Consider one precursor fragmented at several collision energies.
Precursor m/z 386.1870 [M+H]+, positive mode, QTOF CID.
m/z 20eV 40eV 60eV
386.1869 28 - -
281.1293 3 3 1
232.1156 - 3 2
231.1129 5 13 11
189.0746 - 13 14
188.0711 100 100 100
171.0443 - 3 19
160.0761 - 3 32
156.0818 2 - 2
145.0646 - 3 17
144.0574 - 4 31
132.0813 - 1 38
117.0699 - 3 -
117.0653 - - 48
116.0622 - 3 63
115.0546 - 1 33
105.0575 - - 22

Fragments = 231.1129 C13H15N2O2+, 188.0711 C11H10NO2+, 171.0443 C11H7O2+, 160.0761 C10H10NO+, 145.0646 C10H9O+, 132.0813 C9H10N+, 116.0622 C9H8+, 115.0546 C9H7+
Formula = C24H23N3O2
Smiles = O=C1CCCc2cc(C(=O)N3CCn4cccc4C3c3ccccc3)ccc2N1
